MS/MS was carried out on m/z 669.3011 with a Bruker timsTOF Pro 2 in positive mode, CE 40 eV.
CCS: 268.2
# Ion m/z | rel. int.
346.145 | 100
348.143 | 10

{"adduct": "[2M+Na]+", "formula": "C17H25NO3S", "fragments": "346.145 C17H25NNaO3S+"}
